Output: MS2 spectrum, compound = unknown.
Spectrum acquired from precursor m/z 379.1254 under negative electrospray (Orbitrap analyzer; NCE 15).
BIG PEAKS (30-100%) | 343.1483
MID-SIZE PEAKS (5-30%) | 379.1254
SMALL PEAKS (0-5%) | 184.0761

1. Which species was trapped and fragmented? [M+Cl]-
2. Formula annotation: C19H24N2O2S
3. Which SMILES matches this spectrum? CC(C)OCCCNC(=S)Nc1ccc(Oc2ccccc2)cc1
